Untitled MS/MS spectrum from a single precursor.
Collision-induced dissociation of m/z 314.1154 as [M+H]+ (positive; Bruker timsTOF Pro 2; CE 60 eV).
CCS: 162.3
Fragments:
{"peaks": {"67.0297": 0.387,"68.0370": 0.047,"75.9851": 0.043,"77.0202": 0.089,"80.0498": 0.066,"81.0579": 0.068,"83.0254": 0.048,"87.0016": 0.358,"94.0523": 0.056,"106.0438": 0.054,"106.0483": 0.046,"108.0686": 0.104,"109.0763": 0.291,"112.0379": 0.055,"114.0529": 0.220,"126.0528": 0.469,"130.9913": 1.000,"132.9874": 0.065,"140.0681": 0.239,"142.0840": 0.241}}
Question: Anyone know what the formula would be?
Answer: C11H18F3N3O2S
Question: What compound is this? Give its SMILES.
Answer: CCN(CCC(F)(F)F)S(=O)(=O)c1cn(C(C)C)cn1
